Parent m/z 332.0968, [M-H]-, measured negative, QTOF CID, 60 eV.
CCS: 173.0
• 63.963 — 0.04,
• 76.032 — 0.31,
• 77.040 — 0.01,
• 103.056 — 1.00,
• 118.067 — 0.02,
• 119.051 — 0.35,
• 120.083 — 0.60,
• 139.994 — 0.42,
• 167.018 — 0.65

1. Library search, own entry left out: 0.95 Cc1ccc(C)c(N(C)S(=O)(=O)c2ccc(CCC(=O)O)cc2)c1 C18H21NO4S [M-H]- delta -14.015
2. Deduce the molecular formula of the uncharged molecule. C17H19NO4S
3. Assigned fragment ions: 167.018 C8H7O2S-; 139.994 C6H4O2S-; 120.083 C8H10N-; 119.051 C8H7O-; 103.056 C8H7-
4. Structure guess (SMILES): O=S(=O)(c1ccc(CCC(=O)O)cc1)N(C)c1cccc(C)c1
